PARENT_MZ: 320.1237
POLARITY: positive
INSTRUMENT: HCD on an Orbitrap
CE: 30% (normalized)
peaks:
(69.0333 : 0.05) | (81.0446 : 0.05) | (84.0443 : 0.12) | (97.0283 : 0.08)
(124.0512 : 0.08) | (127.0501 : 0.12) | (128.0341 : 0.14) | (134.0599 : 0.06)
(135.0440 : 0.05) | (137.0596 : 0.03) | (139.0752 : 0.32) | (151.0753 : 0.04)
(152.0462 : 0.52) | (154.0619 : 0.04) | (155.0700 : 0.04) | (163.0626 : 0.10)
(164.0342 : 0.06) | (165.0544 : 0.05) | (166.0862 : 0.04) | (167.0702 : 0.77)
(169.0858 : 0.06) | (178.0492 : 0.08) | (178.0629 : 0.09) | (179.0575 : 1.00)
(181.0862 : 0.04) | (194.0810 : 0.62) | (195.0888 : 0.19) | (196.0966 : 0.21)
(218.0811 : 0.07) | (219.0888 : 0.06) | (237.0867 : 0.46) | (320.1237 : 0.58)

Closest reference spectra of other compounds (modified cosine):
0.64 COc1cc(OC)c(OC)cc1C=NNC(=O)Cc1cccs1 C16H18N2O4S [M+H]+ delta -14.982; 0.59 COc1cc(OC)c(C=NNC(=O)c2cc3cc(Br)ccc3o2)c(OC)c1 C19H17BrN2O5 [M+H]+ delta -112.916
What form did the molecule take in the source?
[M+H]+
Formula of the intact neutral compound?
C15H17N3O5
Best-matching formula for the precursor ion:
C15H18N3O5+
What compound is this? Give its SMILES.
COc1cc(OC)c(OC)cc1C=NNC(=O)c1cc(C)on1
